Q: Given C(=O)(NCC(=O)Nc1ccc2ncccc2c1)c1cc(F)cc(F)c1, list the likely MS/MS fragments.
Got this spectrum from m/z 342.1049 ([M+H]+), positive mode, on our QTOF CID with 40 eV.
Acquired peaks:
129.0578 5 C9H7N+
141.0152 27 C7H3F2O+
144.0680 6 C9H8N2+
145.0767 100
146.0606 13
157.0767 47
171.0559 33
185.0715 4 C11H9N2O+
285.0838 49
296.0998 10 C17H12F2N3+
324.0952 4 C18H12F2N3O+
342.1048 12 C18H14F2N3O2+
Ion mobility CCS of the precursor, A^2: 185.8
